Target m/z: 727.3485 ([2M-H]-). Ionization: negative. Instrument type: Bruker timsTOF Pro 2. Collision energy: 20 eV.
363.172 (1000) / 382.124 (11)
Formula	C22H24N2O3
Fragments	363.172 C22H23N2O3-
